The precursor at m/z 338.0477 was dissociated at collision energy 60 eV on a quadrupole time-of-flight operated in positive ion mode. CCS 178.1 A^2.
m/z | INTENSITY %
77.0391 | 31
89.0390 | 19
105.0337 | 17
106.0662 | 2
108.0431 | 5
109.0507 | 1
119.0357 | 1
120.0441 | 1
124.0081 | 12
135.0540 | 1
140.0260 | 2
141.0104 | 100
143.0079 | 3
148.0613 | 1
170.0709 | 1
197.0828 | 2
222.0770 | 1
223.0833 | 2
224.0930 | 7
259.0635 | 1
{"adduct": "[M+H]+", "neutral_mass": "337.0400", "precursor_ion": "C13H13ClN5O2S+", "fragments": "124.0081 C7H5Cl+, 89.0390 C7H5+, 77.0391 C6H5+", "diagnostic_ions": "77.0391 = phenyl", "formula": "C13H12ClN5O2S", "rdbe": "10", "groups": "aniline nitrogen, benzene ring, imidazole, pyrimidine, aryl chloride", "smiles": "CS(=O)(=O)c1ccc(CNc2ncnc3nc[nH]c23)cc1Cl", "name": "N-[(3-chloro-4-methanesulfonylphenyl)methyl]-7H-purin-6-amine"}
